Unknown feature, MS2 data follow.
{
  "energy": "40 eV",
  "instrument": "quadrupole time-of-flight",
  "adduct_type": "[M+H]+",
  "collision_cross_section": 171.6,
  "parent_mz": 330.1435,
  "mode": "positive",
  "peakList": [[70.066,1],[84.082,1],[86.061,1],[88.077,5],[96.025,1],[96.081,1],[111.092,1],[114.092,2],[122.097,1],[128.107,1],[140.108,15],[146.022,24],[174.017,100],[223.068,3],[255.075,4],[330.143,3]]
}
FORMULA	C15H18F3N3O2
SMILES	CN1CCOC2CCN(C(=O)c3cccnc3C(F)(F)F)CC21
